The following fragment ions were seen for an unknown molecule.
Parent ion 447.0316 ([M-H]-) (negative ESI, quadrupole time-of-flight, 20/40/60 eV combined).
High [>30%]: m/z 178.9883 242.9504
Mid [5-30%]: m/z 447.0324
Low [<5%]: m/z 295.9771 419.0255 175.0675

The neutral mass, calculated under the [M-H]- assumption, is 447.0316 + 1.0073 = 448.0389 Da.
Accurate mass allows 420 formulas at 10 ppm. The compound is C17H13ClF4N4O2S (+1.1 ppm, 11 rings plus double bonds).
Top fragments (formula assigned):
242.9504 C7H3ClF3O2S-, loss of C10H9FN4
178.9883 C7H3ClF3-, loss of C10H9FN4O2S
Candidate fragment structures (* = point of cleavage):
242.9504 *S(=O)(=O)c1ccc(Cl)cc1C(F)(F)F
178.9883 *c1ccc(Cl)cc1C(F)(F)F
We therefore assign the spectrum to Cc1c(NS(=O)(=O)c2ccc(Cl)cc2C(F)(F)F)nnn1Cc1ccccc1F, a compound of formula C17H13ClF4N4O2S.
